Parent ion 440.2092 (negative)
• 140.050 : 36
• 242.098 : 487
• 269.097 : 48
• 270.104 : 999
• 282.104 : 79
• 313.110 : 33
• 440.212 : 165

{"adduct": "[M-H]-", "formula": "C26H27N5O2", "name": "N-[3-(MORPHOLIN-4-YL)PROPYL]-3,6-DIPHENYL-2H-PYRAZOLO[3,4-B]PYRIDINE-4-CARBOXAMIDE", "smiles": "O=C(NCCCN1CCOCC1)c1cc(-c2ccccc2)nc2n[nH]c(-c3ccccc3)c12", "instrument": "Orbitrap ID-X", "collision_energy": "NCE 60"}
